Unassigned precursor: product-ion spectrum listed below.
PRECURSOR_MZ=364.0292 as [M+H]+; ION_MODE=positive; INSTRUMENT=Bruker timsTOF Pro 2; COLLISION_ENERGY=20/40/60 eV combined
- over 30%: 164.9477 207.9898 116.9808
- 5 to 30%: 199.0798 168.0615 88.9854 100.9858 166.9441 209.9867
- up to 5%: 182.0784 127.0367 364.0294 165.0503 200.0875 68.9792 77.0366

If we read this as [M+H]+, the neutral should be 364.0292 - 1.0073 = 363.0219 Da.
Accurate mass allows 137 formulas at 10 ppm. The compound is C14H12F3NO3S2 (+2.4 ppm, 8 rings plus double bonds).
With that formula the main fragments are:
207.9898 C6H7FNO2S2+, loss of C8H6F2O
199.0798 C10H11F2NO+, loss of C4H2FO2S2
168.0615 C9H8F2N+, loss of C5H5FO3S2
164.9477 C4H2FO2S2+, loss of C10H11F2NO
100.9858 C4H2FS+, loss of C10H11F2NO3S
The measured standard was 3-(3,5-difluorophenyl)-4-[(3-fluorothiophen-2-yl)sulfonyl]morpholine (C14H12F3NO3S2), SMILES O=S(=O)(c1sccc1F)N1CCOCC1c1cc(F)cc(F)c1.
Similar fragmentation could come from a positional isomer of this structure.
